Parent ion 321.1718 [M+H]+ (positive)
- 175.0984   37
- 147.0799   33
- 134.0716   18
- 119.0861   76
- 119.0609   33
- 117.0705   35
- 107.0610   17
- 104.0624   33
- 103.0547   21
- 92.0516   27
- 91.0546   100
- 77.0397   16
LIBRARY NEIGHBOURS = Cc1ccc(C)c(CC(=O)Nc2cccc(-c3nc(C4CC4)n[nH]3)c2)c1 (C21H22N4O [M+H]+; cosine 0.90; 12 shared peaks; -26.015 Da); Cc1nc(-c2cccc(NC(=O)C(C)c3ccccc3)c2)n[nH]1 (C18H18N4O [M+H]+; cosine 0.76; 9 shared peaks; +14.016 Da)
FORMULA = C19H20N4O
FRAGMENTS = 175.0984 C9H11N4+, 147.0799 C10H11O+, 119.0861 C9H11+, 117.0705 C9H9+, 104.0624 C8H8+, 103.0547 C8H7+, 92.0516 C6H6N+, 91.0546 C7H7+
SMILES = CCc1ccc(CC(=O)Nc2cccc(-c3n[nH]c(C)n3)c2)cc1
INSTRUMENT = Bruker timsTOF Pro 2
COLLISION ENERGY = 60 eV
CCS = 188.7
